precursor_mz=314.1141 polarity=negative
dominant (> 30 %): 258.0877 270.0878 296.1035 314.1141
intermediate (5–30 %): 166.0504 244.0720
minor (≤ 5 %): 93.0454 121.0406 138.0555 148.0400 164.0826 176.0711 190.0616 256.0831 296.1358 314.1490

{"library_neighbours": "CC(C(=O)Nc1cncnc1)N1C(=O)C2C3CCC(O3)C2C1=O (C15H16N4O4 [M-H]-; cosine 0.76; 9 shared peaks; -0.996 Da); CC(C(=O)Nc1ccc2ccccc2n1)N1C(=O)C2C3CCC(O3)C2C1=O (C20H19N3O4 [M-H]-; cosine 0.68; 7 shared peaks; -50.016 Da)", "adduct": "[M-H]-", "candidate_formulas": "C16H17N3O4 (-1.7 ppm), C11H17F4N3O3 (+2.5 ppm), C16H23ClFNS (-3.2 ppm); 21 CHNOPSFCl formulas within 5 ppm", "formula": "C16H17N3O4", "smiles": "CC(C(=O)Nc1ccncc1)N1C(=O)C2C3CCC(O3)C2C1=O", "instrument": "Orbitrap ID-X", "collision_energy": "20% (normalized)"}
